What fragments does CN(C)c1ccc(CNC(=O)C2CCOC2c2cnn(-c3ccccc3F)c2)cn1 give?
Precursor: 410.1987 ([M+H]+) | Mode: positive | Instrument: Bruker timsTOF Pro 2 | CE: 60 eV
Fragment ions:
moz: [93.0578,94.0656,106.0656,121.0765,135.0559,135.0919,163.0738,178.0982]
relInt: [22,33,9,24,8,100,10,50]
ann: [null,"C6H8N+","C7H8N+","C7H9N2+",null,"C8H11N2+",null,null]
CCS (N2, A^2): 191.4
